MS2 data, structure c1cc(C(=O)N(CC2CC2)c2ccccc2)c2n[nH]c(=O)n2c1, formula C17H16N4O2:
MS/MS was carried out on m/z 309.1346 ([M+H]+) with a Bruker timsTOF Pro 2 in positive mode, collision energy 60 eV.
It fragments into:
strong (>30%): 78.0347
medium (5-30%): 77.0397 91.0300 106.0410 134.0357 162.0309 181.0764 194.0725
Ion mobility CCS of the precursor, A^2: 172.7
